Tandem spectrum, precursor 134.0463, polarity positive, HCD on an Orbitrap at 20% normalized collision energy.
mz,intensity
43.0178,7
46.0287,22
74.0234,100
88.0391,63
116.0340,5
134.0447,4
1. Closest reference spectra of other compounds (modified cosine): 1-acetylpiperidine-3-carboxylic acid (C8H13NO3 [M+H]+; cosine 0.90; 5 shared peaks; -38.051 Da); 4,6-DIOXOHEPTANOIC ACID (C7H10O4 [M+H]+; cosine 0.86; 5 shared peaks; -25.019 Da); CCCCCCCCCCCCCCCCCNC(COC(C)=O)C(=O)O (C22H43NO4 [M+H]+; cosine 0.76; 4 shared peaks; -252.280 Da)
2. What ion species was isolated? [M+H-H2O]+
3. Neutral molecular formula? C5H5N5O
4. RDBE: 6
